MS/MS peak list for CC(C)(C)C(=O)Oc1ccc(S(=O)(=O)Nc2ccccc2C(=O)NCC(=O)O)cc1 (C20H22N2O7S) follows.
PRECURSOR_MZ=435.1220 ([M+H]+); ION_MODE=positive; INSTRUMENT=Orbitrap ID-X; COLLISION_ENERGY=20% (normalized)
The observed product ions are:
```
57.0697: 100% C4H9+
120.0446: 7% C7H6NO+
177.0662: 23% C9H9N2O2+
194.0687: 7% C9H10N2O3+
276.0332: 14% C13H10NO4S+
360.0909: 40% C18H18NO5S+
```
